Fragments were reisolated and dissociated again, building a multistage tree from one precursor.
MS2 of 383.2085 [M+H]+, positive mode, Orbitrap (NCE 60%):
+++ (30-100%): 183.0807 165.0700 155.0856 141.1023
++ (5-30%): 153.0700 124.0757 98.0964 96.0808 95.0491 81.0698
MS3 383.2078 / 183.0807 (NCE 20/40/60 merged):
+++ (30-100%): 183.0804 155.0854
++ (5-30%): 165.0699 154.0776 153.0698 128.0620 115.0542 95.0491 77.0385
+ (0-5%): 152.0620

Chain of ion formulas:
C21H27N4O3+, minus C8H16N4O2 gives C13H11O+
formula: C21H26N4O3
smiles: c1cccc(Oc2ccccc2CNC(=O)N2CCCC(CNC(N)=O)C2)c1
